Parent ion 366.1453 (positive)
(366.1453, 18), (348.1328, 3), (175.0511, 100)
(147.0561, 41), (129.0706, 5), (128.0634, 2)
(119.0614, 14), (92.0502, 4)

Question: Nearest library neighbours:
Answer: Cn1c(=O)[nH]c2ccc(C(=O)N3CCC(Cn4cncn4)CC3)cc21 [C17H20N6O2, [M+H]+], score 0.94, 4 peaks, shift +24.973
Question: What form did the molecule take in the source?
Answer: [M+H]+
Question: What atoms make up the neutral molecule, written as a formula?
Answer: C20H19N3O4
Question: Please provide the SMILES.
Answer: Cn1c(=O)[nH]c2ccc(C(=O)N3CC(C(=O)O)C(c4ccccc4)C3)cc21
Question: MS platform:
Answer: Bruker timsTOF Pro 2
Question: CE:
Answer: stepped 20/40/60 eV
Question: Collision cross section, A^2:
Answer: 191.1
